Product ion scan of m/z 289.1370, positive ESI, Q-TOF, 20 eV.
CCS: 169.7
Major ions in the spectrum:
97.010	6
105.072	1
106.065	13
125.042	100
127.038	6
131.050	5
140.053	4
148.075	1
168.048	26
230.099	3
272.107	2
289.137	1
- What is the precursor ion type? [M+H]+
- Monoisotopic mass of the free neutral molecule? 288.1296
- Precursor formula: C16H21N2OS+
- List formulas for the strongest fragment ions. 168.048 C8H10NOS+; 131.050 C9H7O+; 125.042 C7H9S+; 106.065 C7H8N+; 97.010 C5H5S+
- Which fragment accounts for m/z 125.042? C7H9S+
- What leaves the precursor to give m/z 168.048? C8H11N
- Formula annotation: C16H20N2OS
- Equivalents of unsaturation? 8
- functional_groups: amide; primary amine; benzene ring; thiophene
- Proposed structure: CC(Cc1cccs1)NC(=O)CC(N)c1ccccc1
- What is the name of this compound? 3-amino-3-phenyl-N-[1-(thiophen-2-yl)propan-2-yl]propanamide
